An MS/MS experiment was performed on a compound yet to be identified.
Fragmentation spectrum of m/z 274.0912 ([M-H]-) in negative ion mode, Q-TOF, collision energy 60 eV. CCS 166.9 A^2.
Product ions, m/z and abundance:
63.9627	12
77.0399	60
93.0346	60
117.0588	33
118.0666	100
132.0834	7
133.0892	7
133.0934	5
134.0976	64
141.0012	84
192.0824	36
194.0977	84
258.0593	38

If [M-H]- is correct, the neutral compound is 274.0912 + 1.0073 = 275.0985 Da.
Taking C15H17NO2S from the 25 candidates at 10 ppm (+1.7 ppm error, RDBE 8).
Explained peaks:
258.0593 C14H12NO2S-, loss of CH4
141.0012 C6H5O2S-, loss of C9H11N
134.0976 C9H12N-, loss of C6H4O2S
118.0666 C8H8N-, loss of C7H8O2S
77.0399 C6H5-, loss of C9H11NO2S
Structural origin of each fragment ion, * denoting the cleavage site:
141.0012 *S(=O)(=O)c1ccccc1
134.0976 *Nc1ccc(C(C)C)cc1
77.0399 *c1ccccc1
The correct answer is N-[4-(propan-2-yl)phenyl]benzenesulfonamide, C15H17NO2S, SMILES CC(C)c1ccc(NS(=O)(=O)c2ccccc2)cc1.
